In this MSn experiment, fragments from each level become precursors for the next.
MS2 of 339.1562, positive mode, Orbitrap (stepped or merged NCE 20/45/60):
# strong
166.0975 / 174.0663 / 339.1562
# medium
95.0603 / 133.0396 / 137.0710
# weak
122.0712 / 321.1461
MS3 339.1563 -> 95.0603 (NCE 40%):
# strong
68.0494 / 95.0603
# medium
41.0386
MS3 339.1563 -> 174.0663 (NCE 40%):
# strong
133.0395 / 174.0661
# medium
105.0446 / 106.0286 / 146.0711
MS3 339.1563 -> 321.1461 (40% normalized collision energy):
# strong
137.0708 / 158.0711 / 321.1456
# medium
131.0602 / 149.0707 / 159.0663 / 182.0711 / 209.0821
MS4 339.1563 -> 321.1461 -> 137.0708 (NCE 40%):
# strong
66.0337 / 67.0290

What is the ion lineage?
C17H19N6O2+ -(C8H11N3O)-> C9H8N3O+
C17H19N6O2+ -(H2O)-> C17H17N6O+
ADDUCT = [M+H]+
FORMULA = C17H18N6O2
SMILES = Cc1nc2ccc(NC(=O)c3cc(N4CCOCC4)ncn3)cc2[nH]1
